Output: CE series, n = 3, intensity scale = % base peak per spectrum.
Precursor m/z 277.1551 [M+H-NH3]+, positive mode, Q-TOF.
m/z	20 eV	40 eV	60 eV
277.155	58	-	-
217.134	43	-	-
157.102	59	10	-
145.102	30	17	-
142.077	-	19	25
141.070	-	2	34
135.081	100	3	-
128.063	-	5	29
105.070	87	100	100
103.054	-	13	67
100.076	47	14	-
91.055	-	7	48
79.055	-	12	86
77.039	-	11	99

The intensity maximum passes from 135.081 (C9H11O+) at low energy to 105.070 (C8H9+) at high energy.
{"fragments": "217.134 C13H17N2O+; 135.081 C9H11O+; 105.070 C8H9+; 103.054 C8H7+; 100.076 C5H10NO+; 91.055 C7H7+; 79.055 C6H7+; 77.039 C6H5+", "formula": "C15H23N3O3", "smiles": "COCc1cccc(CNC(=O)NCC(C)(C)C(N)=O)c1"}
